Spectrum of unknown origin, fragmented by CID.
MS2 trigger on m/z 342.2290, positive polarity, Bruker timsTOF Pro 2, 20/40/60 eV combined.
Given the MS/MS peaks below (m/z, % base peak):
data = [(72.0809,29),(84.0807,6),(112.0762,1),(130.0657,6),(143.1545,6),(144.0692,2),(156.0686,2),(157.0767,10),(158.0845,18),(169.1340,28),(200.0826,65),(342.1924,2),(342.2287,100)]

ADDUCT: [M+H]+
NEUTRAL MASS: 341.2216
PRECURSOR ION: C19H28N5O+
FRAGMENTS: 200.0826 C11H10N3O+; 169.1340 C9H17N2O+; 158.0845 C10H10N2+; 157.0767 C10H9N2+; 72.0809 C4H10N+
FORMULA: C19H27N5O
RDBE: 9
GROUPS: tertiary amine, urea, benzene ring, pyrrolidine, imidazole
SMILES: O=C(NCc1cccc(-n2ccnc2)c1)N1CCC(CN(C)CC)C1
